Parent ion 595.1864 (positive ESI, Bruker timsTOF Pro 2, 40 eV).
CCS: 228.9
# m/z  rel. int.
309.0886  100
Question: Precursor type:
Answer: [2M+Na]+
Question: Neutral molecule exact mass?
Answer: 286.0987
Question: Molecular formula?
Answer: C12H18N2O4S
